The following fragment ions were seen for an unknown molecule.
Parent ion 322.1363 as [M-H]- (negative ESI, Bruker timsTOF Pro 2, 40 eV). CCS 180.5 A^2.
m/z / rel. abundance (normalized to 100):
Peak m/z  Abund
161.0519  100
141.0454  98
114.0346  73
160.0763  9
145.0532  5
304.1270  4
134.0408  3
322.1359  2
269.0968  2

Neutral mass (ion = [M-H]-): 322.1363 + 1.0073 = 323.1436 Da.
Only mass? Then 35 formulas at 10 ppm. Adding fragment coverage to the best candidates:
C19H18FN3O +0.6 ppm, 100%
C16H19F2N3O2 -3.0 ppm, 99%
C16H22FN3OS -9.9 ppm, 99%
Going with C19H18FN3O here - most fragments fit it, +0.6 ppm off, RDBE 12.
Interpreting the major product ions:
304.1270 C19H15FN3-, loss of water (H2O)
161.0519 C9H6FN2-, loss of C10H11NO
160.0763 C10H10NO-, loss of C9H7FN2
145.0532 C9H7NO-, loss of C10H10FN2
141.0454 C9H5N2-, loss of C10H12FNO
114.0346 C8H4N-, loss of C11H13FN2O
Record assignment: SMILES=c1(-n2cccn2)ccc(C(=O)Nc2c(C)cccc2CC)cc1F; formula=C19H18FN3O
